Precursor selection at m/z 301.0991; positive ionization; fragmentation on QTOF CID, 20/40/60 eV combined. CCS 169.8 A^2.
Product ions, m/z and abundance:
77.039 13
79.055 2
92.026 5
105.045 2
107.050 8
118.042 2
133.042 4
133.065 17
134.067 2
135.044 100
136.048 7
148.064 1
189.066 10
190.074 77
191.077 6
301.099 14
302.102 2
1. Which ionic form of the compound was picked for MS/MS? [M+H]+
2. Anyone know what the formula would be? C16H13FN2O3
3. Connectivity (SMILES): COc1ccc(-c2nnc(COc3ccccc3F)o2)cc1
